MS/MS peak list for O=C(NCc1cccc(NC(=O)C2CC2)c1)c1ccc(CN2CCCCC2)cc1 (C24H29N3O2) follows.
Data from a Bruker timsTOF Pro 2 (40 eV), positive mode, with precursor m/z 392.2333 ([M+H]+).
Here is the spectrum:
# Major, above 30% of base peak
91.0548 [C7H7+], 119.0500 [C8H7O+], 189.1030 [C11H13N2O+], 239.1185 [C15H15N2O+], 279.1493 [C18H19N2O+]
# Moderate, 5-30%
84.0810 [C5H10N+], 132.0448 [C8H6NO+], 174.0924 [C11H12NO+], 179.0860, 194.0970 [C14H12N+], 196.1115 [C14H14N+], 202.1229 [C13H16NO+], 221.1083 [C15H13N2+], 289.1336 [C19H17N2O+], 307.1435 [C19H19N2O2+]
